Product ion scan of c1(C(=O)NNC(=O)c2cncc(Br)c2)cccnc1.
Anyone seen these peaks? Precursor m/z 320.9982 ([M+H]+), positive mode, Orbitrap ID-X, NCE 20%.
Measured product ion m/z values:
320.9984 999
302.9880 206
201.9500 33
197.9662 280
183.9396 20
124.0393 272
121.0397 41
120.0557 99
106.0287 49
